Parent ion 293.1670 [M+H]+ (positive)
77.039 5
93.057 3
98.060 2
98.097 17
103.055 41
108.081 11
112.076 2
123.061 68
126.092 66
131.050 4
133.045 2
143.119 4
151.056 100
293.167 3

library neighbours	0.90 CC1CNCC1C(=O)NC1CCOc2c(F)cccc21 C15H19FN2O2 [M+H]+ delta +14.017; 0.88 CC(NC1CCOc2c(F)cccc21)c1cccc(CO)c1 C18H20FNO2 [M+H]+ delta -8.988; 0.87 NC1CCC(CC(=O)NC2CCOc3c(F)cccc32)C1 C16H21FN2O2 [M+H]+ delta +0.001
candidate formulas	C18H25ClO (+1.1 ppm), C9H21FN8S (+1.1 ppm), C14H26FO3P (-2.2 ppm), C16H21FN2O2 (+3.5 ppm), C11H22ClFN6 (+6.4 ppm); 17 CHNOPSFCl formulas within 10 ppm
formula	C16H21FN2O2
fragments	151.056 C9H8FO+, 126.092 C7H12NO+, 123.061 C8H8F+
smiles	N(C(=O)C1CCN(C)CC1)C1CCOc2c(F)cccc21
instrument	Bruker timsTOF Pro 2
collision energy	40 eV
ccs	172.9
